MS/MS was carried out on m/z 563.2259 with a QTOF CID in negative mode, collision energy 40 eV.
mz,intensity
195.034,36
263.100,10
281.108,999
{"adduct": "[2M-H]-", "neutral_mass": "282.1150", "formula": "C12H18N4O2S", "smiles": "CCC(O)(CC)CNc1ncnc2c1NC(=O)CS2", "name": "4-[(2-ethyl-2-hydroxybutyl)amino]-5H,6H,7H-pyrimido[4,5-b][1,4]thiazin-6-one"}
